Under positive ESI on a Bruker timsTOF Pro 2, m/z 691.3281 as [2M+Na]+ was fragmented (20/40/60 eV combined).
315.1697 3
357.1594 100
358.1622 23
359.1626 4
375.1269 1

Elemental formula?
C18H23FN2O3
Annotated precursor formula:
C36H46F2N4NaO6+
Label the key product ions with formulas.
315.1697 C18H23N2O3+
Resolved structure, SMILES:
COCCn1c(C(=O)N2CCCOC(CF)C2)cc2ccccc21
